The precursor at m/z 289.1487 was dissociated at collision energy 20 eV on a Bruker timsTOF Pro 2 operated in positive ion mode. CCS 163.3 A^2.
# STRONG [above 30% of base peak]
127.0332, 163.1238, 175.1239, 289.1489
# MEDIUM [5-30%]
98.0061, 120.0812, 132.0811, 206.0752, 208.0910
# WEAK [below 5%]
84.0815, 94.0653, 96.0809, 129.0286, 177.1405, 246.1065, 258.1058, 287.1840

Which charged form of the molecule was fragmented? [M+H]+. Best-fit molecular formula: C15H20N4S. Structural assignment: CN1CCC(CNCc2cscn2)C1c1cccnc1.
